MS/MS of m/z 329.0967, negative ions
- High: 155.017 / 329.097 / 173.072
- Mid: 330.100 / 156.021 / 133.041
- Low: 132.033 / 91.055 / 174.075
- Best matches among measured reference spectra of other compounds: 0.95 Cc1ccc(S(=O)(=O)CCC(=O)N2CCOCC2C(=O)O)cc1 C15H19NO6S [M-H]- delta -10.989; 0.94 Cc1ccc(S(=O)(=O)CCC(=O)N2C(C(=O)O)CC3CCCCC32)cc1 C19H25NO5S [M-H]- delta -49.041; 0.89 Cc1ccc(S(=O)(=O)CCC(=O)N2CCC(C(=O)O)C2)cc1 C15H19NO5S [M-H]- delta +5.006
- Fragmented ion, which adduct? [M-H]-
- what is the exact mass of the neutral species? 330.1038
- Formula: C17H18N2O3S
- formula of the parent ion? C17H17N2O3S-
- Fragment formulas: 173.072 C10H9N2O-, 155.017 C7H7O2S-, 133.041 C7H5N2O-, 132.033 C7H4N2O-
- Substructures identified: sulfone; nitrile; benzene ring; pyridine
- Best-matching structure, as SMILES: Cc1ccc(S(=O)(=O)CCCn2ccc(C)c(C#N)c2=O)cc1
- Which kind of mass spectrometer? Bruker timsTOF Pro 2
- Energy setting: 20 eV
- Collision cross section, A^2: 167.1
